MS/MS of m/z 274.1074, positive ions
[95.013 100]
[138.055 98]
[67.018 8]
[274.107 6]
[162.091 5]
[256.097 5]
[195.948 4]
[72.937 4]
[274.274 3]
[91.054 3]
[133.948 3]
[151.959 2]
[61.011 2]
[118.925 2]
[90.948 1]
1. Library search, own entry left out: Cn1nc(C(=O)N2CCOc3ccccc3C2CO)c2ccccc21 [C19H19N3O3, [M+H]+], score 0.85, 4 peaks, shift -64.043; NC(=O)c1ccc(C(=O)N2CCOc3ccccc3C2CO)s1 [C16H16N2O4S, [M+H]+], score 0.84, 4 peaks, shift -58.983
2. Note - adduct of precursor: [M+H]+
3. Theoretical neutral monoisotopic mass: 273.1001
4. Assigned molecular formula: C15H15NO4
5. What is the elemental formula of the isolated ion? C15H16NO4+
6. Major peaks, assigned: 256.097 C15H14NO3+; 162.091 C10H12NO+; 138.055 C7H8NO2+; 95.013 C5H3O2+; 67.018 C4H3O+
7. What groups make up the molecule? amide, alcohol, benzene ring, furan
8. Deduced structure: O=C(c1ccoc1)N1CCOc2ccccc2C1CO
9. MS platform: Orbitrap ID-X, MSn scans merged into one pseudo-MS2
10. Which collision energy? merged NCE 15/20/40/60
